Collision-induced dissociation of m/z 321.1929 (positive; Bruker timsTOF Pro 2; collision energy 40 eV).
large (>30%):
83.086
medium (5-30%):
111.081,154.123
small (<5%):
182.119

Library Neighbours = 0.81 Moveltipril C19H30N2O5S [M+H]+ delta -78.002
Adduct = [M+H]+
Candidate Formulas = C16H24N4O3 (+2.4 ppm), C10H25N8O2P (+5.7 ppm), C16H24F4N2 (-6.1 ppm), C15H28O7 (+6.6 ppm), C11H22F2N8O (-8.9 ppm); 18 CHNOPSFCl formulas within 10 ppm
Formula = C16H24N4O3
Name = 2-(cyclohexylformamido)-N-[(3-cyclopropyl-1,2,4-oxadiazol-5-yl)methyl]propanamide
Smiles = CC(NC(=O)C1CCCCC1)C(=O)NCc1nc(C2CC2)no1
